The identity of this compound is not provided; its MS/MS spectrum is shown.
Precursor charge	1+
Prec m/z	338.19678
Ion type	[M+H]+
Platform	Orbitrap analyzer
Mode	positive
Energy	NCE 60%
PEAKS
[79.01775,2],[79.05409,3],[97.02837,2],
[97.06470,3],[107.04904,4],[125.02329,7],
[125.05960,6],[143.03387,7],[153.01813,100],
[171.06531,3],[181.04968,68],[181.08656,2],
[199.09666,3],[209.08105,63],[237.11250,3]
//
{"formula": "C18H27NO5", "smiles": "CCOc1cc(C(=O)NCC2CCCO2)cc(OCC)c1OCC", "name": "3,4,5-triethoxy-N-(tetrahydro-2-furanylmethyl)benzamide"}
